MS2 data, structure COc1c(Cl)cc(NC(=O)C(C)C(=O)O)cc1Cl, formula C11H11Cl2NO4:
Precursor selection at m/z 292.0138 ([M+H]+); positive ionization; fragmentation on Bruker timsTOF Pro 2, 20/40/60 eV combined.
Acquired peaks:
# >30%
139.990 [C6H3ClNO+], 189.983 [C7H6Cl2NO+], 191.998 [C7H8Cl2NO+], 217.978 [C8H6Cl2NO2+]
# 5-30%
113.975, 142.006 [C6H5ClNO+], 176.975, 274.004 [C11H10Cl2NO3+]
